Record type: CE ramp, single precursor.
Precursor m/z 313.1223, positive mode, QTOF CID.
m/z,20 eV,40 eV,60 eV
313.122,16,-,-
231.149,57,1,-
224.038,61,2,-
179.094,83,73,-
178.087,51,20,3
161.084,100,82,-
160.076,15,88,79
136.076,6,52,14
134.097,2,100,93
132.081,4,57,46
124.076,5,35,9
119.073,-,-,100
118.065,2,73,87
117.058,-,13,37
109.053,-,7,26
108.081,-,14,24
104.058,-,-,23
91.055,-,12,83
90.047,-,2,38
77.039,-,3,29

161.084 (C10H11NO+) rules the low-energy spectrum, and 119.073 (C8H9N+) rules the high-energy one.
Question: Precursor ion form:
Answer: [M+H]+
Question: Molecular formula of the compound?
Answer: C14H20N2O4S
Question: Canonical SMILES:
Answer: CN(c1cccc(CCC(=O)O)c1)S(=O)(=O)N1CCCC1
